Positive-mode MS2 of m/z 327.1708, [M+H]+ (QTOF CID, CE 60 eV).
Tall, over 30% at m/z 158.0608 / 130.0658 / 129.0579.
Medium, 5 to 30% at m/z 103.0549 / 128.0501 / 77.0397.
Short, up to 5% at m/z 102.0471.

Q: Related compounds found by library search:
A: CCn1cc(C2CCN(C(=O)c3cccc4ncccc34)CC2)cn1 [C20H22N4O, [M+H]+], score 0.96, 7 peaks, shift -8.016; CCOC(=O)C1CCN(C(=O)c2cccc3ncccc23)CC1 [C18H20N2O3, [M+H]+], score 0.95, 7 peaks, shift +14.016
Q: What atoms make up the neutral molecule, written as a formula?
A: C19H22N2O3
Q: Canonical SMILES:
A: O=C(c1cccc2ncccc12)N1CCC(O)C2(CCOCC2)C1
Q: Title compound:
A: 2-(quinoline-5-carbonyl)-9-oxa-2-azaspiro[5.5]undecan-5-ol
